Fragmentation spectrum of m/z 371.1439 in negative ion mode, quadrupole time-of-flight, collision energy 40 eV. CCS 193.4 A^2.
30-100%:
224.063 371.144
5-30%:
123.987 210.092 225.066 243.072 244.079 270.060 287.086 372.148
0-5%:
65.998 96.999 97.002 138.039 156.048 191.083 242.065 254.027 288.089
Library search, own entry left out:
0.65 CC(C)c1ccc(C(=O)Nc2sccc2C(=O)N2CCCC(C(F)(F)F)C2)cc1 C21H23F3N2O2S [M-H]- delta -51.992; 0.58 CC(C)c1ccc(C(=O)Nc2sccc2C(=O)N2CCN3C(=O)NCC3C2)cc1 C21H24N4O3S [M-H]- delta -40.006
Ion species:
[M-H]-
Neutral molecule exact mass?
372.1508
Formulas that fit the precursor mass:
C18H18F2N6O (+0.4 ppm), C20H24N2O3S (+1.1 ppm), C13H21FN8O2S (+5.3 ppm); 95 CHNOPSFCl formulas within 10 ppm
What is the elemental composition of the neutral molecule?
C20H24N2O3S
Top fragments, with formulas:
287.086 C15H15N2O2S-; 270.060 C15H12NO2S-; 244.079 C14H14NOS-; 243.072 C14H13NOS-; 224.063 C10H12N2O2S-; 156.048 C7H10NOS-; 123.987 C5H2NOS-
Which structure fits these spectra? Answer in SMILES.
CC(C)c1ccc(C(=O)Nc2sccc2C(=O)N2CCC(O)CC2)cc1
Which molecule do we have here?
N-[3-(4-hydroxypiperidine-1-carbonyl)thiophen-2-yl]-4-(propan-2-yl)benzamide
